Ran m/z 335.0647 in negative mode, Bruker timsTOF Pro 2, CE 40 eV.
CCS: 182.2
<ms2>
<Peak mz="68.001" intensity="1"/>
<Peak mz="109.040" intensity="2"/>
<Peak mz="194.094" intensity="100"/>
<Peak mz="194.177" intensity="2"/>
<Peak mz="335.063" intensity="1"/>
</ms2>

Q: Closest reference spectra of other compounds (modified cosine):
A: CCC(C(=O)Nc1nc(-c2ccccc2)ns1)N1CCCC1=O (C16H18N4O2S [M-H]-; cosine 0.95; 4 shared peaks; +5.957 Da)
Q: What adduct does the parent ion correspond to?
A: [M-H]-
Q: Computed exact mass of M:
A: 336.0715
Q: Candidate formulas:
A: C7H13F4N6O3P (-0.9 ppm), C14H16N4O2S2 (+1.5 ppm), C11H18Cl2N6S (+8.6 ppm), C10H14ClFN6O4 (-8.7 ppm); 111 CHNOPSFCl formulas within 10 ppm
Q: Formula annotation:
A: C14H16N4O2S2
Q: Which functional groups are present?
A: amide; lactam; thiophene
Q: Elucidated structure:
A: CCC(C(=O)Nc1nc(-c2ccsc2)ns1)N1CCCC1=O
Q: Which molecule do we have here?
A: 2-(2-oxopyrrolidin-1-yl)-N-[3-(thiophen-3-yl)-1,2,4-thiadiazol-5-yl]butanamide
